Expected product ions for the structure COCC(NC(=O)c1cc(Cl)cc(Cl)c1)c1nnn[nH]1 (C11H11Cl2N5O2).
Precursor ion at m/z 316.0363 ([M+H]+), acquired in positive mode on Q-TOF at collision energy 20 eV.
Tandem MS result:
- STRONG [> 30 %]: 172.956 [C7H3Cl2O+] 237.994 256.004 284.011 [C10H8Cl2N5O+]
- MEDIUM [5–30 %]: 213.982 [C9H6Cl2NO+]
Ion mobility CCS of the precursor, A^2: 170.4
